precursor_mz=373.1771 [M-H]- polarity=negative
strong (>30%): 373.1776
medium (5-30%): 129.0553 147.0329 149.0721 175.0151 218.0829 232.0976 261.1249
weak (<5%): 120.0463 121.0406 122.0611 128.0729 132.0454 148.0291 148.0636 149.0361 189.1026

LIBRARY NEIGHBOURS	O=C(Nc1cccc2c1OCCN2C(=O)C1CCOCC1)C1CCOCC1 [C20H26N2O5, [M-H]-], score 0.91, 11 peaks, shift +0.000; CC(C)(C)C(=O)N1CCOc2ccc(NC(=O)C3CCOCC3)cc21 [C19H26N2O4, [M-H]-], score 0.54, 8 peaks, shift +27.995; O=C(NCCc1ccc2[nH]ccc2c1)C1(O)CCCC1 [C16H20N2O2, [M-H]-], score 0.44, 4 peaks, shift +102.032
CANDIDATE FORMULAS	C20H26N2O5 (+0.5 ppm), C18H31FN2OS2 (-4.8 ppm), C15H30Cl2F2N4 (+7.5 ppm); 74 CHNOPSFCl formulas within 10 ppm
FORMULA	C20H26N2O5
SMILES	O=C(CC1CCOC1)Nc1cccc2c1OCCN2C(=O)CC1CCOC1
INSTRUMENT	Bruker timsTOF Pro 2
COLLISION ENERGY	20/40/60 eV combined
CCS	195.9
